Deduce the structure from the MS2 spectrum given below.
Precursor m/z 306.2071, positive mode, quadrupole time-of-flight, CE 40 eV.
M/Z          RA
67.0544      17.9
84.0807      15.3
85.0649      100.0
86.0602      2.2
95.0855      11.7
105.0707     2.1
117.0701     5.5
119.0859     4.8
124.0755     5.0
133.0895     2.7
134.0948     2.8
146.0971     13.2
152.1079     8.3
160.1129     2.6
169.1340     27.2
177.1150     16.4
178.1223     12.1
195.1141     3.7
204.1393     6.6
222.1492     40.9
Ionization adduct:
[M+H]+
Computed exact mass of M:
305.1991
What's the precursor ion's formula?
C18H28NO3+
Main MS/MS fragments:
222.1492 C13H20NO2+, 85.0649 C5H9O+, 67.0544 C5H7+
Formula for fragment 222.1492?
C13H20NO2+
Mass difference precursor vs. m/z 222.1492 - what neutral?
C5H8O
Which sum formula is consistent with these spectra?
C18H27NO3
RDBE:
6
What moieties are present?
tertiary amine, benzene ring, morpholine
Canonical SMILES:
C1CCCOC1OCCN1CCOC(c2ccccc2C)C1
